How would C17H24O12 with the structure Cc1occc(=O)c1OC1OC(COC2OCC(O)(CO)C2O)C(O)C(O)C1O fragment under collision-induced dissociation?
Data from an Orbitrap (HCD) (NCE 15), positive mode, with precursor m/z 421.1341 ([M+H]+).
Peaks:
s 30-100%: 127.0387; 289.0923
w 0-5%: 115.0387; 133.0494
